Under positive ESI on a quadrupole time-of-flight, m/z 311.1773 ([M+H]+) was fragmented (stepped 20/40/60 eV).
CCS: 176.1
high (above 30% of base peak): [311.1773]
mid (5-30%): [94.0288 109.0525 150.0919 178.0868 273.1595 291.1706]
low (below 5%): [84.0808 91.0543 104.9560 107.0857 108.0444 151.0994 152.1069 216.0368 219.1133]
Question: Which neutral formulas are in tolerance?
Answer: C16H23FN2O3 (+2.4 ppm), C10H24FN6O2P (+5.8 ppm), C9H26N8S2 (-7.0 ppm); 25 CHNOPSFCl formulas within 10 ppm
Question: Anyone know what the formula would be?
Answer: C16H23FN2O3
Question: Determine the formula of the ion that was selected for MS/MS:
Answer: C16H24FN2O3+
Question: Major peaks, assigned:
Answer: 178.0868 C10H12NO2+; 150.0919 C9H12NO+; 94.0288 C5H4NO+
Question: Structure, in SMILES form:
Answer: CC(C)Cc1cc(C(=O)N2CCCC(F)(CO)C2)cc(O)n1
